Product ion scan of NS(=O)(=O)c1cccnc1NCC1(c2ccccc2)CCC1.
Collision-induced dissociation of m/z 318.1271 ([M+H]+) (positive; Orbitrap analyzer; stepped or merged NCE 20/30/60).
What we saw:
strong (>30%): 91.054 [C7H7+] 318.127 [C16H20N3O2S+]
medium (5-30%): 145.101 [C11H13+] 67.054 [C5H7+] 174.033 [C5H8N3O2S+] 93.044 [C5H5N2+] 175.017
weak (<5%): 65.038 [C5H5+] 117.070 [C9H9+] 131.085 [C10H11+] 111.055
